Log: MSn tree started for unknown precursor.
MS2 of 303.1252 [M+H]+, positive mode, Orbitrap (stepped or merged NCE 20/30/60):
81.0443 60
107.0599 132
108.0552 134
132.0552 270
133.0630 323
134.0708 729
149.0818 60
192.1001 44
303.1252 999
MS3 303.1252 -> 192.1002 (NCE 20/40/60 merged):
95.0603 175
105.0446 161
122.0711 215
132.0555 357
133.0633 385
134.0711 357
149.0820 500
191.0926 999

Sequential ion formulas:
C15H16FN4O2+ -(C6H4FO)-> C9H12N4O+
- Suggest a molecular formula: C15H15FN4O2
- Enter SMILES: O=C(COc1ccc(F)cc1)NC1CN(c2cnccn2)C1
